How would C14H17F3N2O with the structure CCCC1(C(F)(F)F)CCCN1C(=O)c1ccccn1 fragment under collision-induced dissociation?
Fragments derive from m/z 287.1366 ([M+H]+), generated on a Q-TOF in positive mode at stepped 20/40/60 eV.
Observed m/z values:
78.0343/90 "C5H4N+"
106.0294/45 "C6H4NO+"
247.1251/11 "C14H16FN2O+"
287.1373/100 "C14H18F3N2O+"
Collision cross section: 160.8
